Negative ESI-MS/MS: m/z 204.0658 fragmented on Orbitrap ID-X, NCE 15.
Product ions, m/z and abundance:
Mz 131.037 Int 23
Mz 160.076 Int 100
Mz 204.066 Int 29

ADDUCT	[M-H]-
CANDIDATE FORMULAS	C6H12ClN5O (+0.2 ppm), C5H12N5O2P (+1.0 ppm), C6H11F4NO2 (+2.4 ppm), C9H13F2NS (-2.9 ppm), C11H11NO3 (-4.0 ppm)
FORMULA	C11H11NO3
PRECURSOR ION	C11H10NO3-
FRAGMENTS	160.076 C10H10NO-; 131.037 C8H5NO-
SMILES	CCOc1cccc2[nH]c(C(=O)O)cc12
